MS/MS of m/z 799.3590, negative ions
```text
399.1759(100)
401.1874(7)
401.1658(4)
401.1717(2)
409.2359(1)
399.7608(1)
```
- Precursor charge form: [2M-H]-
- Elemental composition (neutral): C22H28N2O3S
- MS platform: Bruker timsTOF Pro 2
- Collision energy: 20 eV
- Collision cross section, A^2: 276.1
